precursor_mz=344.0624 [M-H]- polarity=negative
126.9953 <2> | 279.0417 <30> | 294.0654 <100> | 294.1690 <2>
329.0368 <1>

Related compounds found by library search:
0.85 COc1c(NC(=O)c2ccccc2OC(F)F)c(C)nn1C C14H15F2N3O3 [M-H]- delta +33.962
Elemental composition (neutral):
C14H14ClF2N3O3
Which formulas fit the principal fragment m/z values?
294.0654 C13H13ClN3O3-; 279.0417 C12H10ClN3O3-
Give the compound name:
5-chloro-2-(difluoromethoxy)-N-(5-methoxy-1,3-dimethyl-1H-pyrazol-4-yl)benzamide
SMILES:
COc1c(NC(=O)c2cc(Cl)ccc2OC(F)F)c(C)nn1C
Which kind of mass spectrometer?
Bruker timsTOF Pro 2
CE:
20 eV
Collision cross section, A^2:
174.5
